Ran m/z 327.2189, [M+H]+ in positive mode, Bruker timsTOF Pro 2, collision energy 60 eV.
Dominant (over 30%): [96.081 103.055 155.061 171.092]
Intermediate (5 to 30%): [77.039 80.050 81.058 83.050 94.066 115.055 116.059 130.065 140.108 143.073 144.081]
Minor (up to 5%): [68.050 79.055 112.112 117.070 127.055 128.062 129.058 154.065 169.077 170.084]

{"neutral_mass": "326.2107", "precursor_ion": "C19H27N4O+", "fragments": "171.092 C11H11N2+, 155.061 C10H7N2+, 130.065 C9H8N+, 96.081 C6H10N+, 94.066 C6H8N+", "formula": "C19H26N4O", "groups": "amide, tertiary amine, benzene ring, piperidine, pyrazole", "name": "N-{[3-(1-methyl-1H-pyrazol-4-yl)phenyl]methyl}-2-(1-methylpiperidin-4-yl)acetamide", "smiles": "CN1CCC(CC(=O)NCc2cccc(-c3cnn(C)c3)c2)CC1"}
